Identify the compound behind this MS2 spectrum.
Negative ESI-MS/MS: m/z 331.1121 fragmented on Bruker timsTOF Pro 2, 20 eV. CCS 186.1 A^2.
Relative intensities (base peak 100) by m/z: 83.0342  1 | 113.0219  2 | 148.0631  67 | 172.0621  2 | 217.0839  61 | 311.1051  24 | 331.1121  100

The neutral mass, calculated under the [M-H]- assumption, is 331.1121 + 1.0073 = 332.1194 Da.
Mass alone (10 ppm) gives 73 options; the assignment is C15H14F2N6O, error -1.0 ppm, RDBE 11.
Annotated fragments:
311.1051 C15H12FN6O-, loss of hydrogen fluoride (FH)
148.0631 C6H6N5-, loss of C9H7F2NO
Answer: 2,4-difluoro-N-[2-({5-methyl-[1,2,4]triazolo[1,5-a]pyrimidin-7-yl}amino)ethyl]benzamide; C15H14F2N6O; Cc1cc(NCCNC(=O)c2ccc(F)cc2F)n2ncnc2n1
